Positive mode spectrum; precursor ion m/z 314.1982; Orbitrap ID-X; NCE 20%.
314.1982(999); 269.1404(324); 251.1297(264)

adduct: [M+H]+
formula: C17H23N5O
fragments: 269.1404 C15H17N4O+, 251.1297 C15H15N4+
class: Quinolines and derivatives / Imidazoquinolines
smiles: CCNCc1nc2c(N)nc3ccccc3c2n1CC(C)(C)O
name: Gardiquimod
